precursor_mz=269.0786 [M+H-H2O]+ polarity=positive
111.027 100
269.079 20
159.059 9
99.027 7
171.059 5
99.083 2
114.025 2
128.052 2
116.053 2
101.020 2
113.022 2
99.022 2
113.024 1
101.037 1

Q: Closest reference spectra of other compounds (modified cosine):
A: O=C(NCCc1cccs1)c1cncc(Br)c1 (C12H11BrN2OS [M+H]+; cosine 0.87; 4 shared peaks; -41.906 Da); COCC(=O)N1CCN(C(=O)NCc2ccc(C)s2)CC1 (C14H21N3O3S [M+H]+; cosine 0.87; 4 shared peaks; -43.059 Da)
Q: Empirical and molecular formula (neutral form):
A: C12H18N2O2S2
Q: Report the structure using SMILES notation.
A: Cc1ccsc1CNC(=O)NCC1(O)CCSC1
Q: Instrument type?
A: Bruker timsTOF Pro 2
Q: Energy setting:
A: 20 eV
Q: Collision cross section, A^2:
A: 160.1
